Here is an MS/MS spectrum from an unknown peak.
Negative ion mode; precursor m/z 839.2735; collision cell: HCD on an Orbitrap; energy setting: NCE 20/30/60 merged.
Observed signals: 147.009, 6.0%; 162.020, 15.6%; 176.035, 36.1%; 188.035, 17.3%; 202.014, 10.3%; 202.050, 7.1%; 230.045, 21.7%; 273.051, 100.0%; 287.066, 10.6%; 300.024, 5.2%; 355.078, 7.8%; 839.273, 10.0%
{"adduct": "[M-H]-", "formula": "C42H45ClN8O7S", "name": "dBET6", "smiles": "Cc1sc2c(c1C)C(c1ccc(Cl)cc1)=NC(CC(=O)NCCCCCCCCNC(=O)COc1cccc3c1C(=O)N(C1CCC(=O)NC1=O)C3=O)c1nnc(C)n1-2"}
